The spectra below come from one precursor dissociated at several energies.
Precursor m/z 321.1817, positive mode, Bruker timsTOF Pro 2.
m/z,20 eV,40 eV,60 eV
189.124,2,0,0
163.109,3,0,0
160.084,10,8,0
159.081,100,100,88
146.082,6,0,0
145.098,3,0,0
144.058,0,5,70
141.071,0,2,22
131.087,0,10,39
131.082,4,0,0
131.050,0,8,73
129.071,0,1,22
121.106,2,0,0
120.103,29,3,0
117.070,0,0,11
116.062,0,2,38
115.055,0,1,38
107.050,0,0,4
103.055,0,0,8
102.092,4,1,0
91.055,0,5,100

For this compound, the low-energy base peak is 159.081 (C11H11O+) and the high-energy base peak is 91.055 (C7H7+).
1. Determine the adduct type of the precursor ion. [M+H]+
2. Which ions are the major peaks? 159.081 C11H11O+; 144.058 C10H8O+; 141.071 C11H9+; 131.087 C10H11+; 131.050 C9H7O+; 129.071 C10H9+; 120.103 C5H14NO2+; 117.070 C9H9+
3. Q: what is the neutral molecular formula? C17H24N2O4
4. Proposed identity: 3-(1-hydroxy-4-methoxybutan-2-yl)-1-[(1S)-1-(3-methyl-1-benzofuran-2-yl)ethyl]urea
5. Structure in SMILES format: COCCC(CO)NC(=O)NC(C)c1oc2ccccc2c1C
